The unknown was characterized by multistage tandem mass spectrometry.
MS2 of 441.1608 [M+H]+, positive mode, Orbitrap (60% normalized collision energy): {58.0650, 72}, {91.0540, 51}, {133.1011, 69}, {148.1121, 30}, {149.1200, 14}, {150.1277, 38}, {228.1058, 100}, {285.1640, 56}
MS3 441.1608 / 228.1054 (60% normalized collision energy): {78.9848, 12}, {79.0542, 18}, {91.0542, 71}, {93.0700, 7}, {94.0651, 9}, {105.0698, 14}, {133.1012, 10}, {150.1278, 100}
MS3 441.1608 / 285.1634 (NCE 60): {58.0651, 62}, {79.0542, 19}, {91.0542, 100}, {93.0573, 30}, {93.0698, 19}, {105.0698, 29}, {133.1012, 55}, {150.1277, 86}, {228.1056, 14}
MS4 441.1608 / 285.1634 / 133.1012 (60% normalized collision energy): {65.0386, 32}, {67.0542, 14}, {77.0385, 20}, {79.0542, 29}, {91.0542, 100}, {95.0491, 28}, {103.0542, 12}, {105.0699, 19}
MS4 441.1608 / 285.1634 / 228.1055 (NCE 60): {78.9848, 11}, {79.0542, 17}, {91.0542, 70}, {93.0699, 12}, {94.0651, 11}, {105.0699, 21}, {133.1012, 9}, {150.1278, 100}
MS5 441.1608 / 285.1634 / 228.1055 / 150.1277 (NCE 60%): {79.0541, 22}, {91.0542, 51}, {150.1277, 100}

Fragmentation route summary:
C21H30ClN2O4S+, minus C10H12ClNO2 gives C11H18NO2S+
C21H30ClN2O4S+, minus C7H5ClO2 gives C14H25N2O2S+, minus C4H12N2O2S gives C10H13+
C21H30ClN2O4S+, minus C7H5ClO2 gives C14H25N2O2S+, minus C3H7N gives C11H18NO2S+, minus CH2O2S gives C10H16N+
{"formula": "C21H29ClN2O4S", "smiles": "C1C2CC3CC(NS(C)(=O)=O)(C2)CC1C3NC(=O)C(C)(C)Oc1ccc(Cl)cc1"}
